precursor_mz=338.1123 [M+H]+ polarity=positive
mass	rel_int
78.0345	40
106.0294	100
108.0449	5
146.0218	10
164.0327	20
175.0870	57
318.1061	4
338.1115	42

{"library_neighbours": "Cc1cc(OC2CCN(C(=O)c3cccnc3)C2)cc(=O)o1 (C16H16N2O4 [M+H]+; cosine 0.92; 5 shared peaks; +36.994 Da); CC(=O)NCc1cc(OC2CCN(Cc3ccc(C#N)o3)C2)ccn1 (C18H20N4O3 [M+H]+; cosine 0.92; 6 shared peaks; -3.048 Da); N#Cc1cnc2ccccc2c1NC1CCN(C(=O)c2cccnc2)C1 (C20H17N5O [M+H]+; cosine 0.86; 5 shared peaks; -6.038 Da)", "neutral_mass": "337.1038", "candidate_formulas": "C16H14F3N3O2 (+3.6 ppm), C9H17FN7O4P (-4.0 ppm), C11H20F4NO4P (-4.7 ppm); 71 CHNOPSFCl formulas within 10 ppm", "formula": "C16H14F3N3O2", "fragments": "318.1061 C16H14F2N3O2+, 175.0870 C10H11N2O+, 164.0327 C6H5F3NO+, 146.0218 C6H3F3N+, 108.0449 C6H6NO+", "smiles": "O=C(c1cccnc1)N1CCC(Oc2ccc(C(F)(F)F)cn2)C1", "instrument": "Bruker timsTOF Pro 2", "collision_energy": "20/40/60 eV combined"}
